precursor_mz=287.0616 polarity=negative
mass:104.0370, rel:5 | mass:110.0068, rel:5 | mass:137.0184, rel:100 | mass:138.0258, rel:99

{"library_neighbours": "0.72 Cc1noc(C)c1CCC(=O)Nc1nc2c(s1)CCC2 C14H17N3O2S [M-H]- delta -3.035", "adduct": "[M-H]-", "neutral_mass": "288.0681", "formula": "C13H12N4O2S", "fragments": "138.0258 C6H6N2S-, 137.0184 C6H5N2S-, 110.0068 C5H4NS-, 104.0370 C6H4N2-", "rdbe": "10", "groups": "amide; pyridine; thiazole", "name": "N2-{4H,5H,6H-cyclopenta[d][1,3]thiazol-2-yl}pyridine-2,5-dicarboxamide", "smiles": "NC(=O)c1ccc(C(=O)Nc2nc3c(s2)CCC3)nc1", "instrument": "Bruker timsTOF Pro 2", "collision_energy": "60 eV", "ccs": "172.8"}
